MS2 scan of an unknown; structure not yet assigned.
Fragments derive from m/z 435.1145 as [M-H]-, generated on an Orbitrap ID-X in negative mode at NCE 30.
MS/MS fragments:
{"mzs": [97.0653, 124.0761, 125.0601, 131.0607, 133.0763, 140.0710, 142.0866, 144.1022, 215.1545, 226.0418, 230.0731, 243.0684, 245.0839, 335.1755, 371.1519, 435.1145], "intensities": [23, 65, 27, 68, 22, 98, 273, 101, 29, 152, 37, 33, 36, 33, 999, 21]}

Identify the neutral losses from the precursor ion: O2S (sulfur dioxide) to 371.1519. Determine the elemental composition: C21H25ClN2O4S. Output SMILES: CN1c2ccccc2C(NCCCCCCC(=O)O)c2ccc(Cl)cc2S1(=O)=O. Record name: Tianeptine.
